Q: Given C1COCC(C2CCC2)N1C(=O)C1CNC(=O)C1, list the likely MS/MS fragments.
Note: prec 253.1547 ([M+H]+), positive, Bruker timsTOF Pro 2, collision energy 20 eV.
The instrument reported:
strong (>30%): 126.0557 144.0659 155.0821 224.1285 253.1559
medium (5-30%): 81.0702 84.0449 142.1232 156.0653 173.0926 185.0925 196.1334
